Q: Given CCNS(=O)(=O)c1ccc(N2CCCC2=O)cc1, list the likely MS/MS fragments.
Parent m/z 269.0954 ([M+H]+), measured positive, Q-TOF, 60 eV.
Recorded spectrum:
Big peaks [above 30% of base peak]: 77.039 106.066. Mid-size peaks [5-30%]: 79.055 79.980 104.050 117.058. Small peaks [below 5%]: 78.034 90.047 91.055 103.055 115.054 130.066 131.073 132.044 132.082.
Collision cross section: 165.1
